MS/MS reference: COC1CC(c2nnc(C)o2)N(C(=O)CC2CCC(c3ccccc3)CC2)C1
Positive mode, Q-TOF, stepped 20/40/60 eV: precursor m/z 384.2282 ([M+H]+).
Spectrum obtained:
68.0505 [9]
79.0550 [2]
85.0403 [7]
91.0547 [12]
100.0764 [100]
105.0706 [3]
141.0709 [3]
155.0866 [25]
157.1024 [3]
183.1178 [8]
184.1094 [67]
201.1283 [4]
384.2294 [31]
